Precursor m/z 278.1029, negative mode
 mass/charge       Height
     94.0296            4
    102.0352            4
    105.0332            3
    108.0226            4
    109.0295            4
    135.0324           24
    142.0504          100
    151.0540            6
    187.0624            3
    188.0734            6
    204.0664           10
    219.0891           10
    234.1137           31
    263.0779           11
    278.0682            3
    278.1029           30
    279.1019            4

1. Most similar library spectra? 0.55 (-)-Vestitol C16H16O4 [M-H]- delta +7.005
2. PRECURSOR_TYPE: [M-H]-
3. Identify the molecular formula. C14H17NO5
4. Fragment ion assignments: 263.0779 C13H13NO5-, 234.1137 C13H16NO3-, 219.0891 C12H13NO3-, 204.0664 C11H10NO3-, 142.0504 C6H8NO3-
5. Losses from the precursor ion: CH3 (a methyl radical) to 263.0779, CO2 (carbon dioxide) to 234.1137
6. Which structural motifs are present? carboxylic acid, amide, methoxy, benzene ring
7. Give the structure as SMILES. COc1cccc(CNC(=O)C2CC2C(=O)O)c1OC
8. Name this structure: 2-{[(2,3-dimethoxyphenyl)methyl]carbamoyl}cyclopropane-1-carboxylic acid
9. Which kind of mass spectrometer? Bruker timsTOF Pro 2
10. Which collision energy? stepped 20/40/60 eV
11. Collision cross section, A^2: 176.0
